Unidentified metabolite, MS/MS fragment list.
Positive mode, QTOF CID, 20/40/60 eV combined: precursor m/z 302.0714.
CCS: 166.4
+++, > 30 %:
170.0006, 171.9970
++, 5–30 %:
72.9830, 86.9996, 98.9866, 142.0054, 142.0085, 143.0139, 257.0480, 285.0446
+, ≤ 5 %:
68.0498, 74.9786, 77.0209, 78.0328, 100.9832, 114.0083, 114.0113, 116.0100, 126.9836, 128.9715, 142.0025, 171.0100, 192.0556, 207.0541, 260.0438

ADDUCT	[M+H]+
FRAGMENTS	285.0446 C12H11ClFN2O3+; 257.0480 C11H11ClFN2O2+; 170.0006 C7H5ClNO2+; 142.0054 C6H5ClNO+; 78.0328 C5H4N+
NEUTRAL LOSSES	H3N (ammonia) to 285.0446, CH3NO (formamide (or NH3 + CO)) to 257.0480
FORMULA	C12H13ClFN3O3
RDBE	7
GROUPS	amide; methoxy; pyridine; pyrrolidine; aryl chloride
SMILES	COc1ncc(C(=O)N2CC(F)CC2C(N)=O)cc1Cl
